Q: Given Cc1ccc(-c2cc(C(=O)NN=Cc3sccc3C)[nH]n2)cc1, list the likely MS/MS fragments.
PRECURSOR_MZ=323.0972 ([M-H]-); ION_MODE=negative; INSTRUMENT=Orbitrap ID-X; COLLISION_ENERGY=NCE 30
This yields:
strong (>30%): 41.9980 200.0821
medium (5-30%): 65.0140 157.0764 323.0964
weak (<5%): 184.0634
